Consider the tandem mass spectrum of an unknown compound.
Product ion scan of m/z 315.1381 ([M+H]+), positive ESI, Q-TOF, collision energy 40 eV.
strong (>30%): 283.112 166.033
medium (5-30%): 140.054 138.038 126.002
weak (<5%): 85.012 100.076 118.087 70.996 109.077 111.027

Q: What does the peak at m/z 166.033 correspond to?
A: C8H8NOS+
Q: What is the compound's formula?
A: C14H22N2O4S
Q: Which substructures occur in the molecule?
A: amide, alcohol, methoxy, pyrrolidine, thiazole
Q: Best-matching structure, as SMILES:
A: COC(C)(C)c1nc(C)c(C(=O)N2CCC(O)(CO)C2)s1
